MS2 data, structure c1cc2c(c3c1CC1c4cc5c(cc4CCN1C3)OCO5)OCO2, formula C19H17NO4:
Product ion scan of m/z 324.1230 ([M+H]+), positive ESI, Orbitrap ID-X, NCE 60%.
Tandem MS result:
  91.0539 : 20.3 "C7H7+"
  119.0489 : 15.9 "C8H7O+"
  135.0439 : 2.1 "C8H7O2+"
  149.0595 : 24.1 "C9H9O2+"
  174.0552 : 4.1 "C10H8NO2+"
  176.0706 : 100.0 "C10H10NO2+"
